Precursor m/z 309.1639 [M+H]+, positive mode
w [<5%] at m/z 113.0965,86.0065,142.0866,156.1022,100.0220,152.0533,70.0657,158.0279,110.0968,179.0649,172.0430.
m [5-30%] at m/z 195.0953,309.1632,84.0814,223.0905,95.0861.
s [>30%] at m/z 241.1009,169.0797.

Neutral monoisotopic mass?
308.1558
What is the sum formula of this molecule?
C16H24N2O2S
Which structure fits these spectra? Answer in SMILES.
CC(OC1CCCC1)C(=O)N1CCCCC1c1nccs1
Which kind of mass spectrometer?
Bruker timsTOF Pro 2
Collision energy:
20 eV
CCS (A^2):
171.3
